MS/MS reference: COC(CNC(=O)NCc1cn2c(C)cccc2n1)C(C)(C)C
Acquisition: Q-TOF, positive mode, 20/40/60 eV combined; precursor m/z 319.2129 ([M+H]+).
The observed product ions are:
m/z RelativeIntensity assignment
92.0499 0.03
117.0455 0.05 C7H5N2+
119.0611 0.11 C7H7N2+
145.0768 1.00 C9H9N2+
162.1032 0.36 C9H12N3+
188.0825 0.27 C10H10N3O+
319.2131 0.12 C17H27N4O2+
CCS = 182.6
